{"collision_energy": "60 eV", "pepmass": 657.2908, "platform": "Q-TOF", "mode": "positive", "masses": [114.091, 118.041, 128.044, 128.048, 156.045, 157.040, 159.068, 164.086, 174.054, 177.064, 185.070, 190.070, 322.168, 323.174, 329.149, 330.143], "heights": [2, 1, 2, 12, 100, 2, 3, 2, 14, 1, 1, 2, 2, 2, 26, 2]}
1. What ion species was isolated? [2M+H]+
2. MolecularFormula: C18H20N2O4
3. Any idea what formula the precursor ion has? C36H41N4O8+
4. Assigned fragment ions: 329.149 C18H21N2O4+; 156.045 C10H6NO+; 128.048 C9H6N+
5. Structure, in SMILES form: O=C(O)CCN(CC1CCCO1)C(=O)c1cncc2ccccc12
6. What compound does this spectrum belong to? 3-[1-(isoquinolin-4-yl)-N-[(oxolan-2-yl)methyl]formamido]propanoic acid
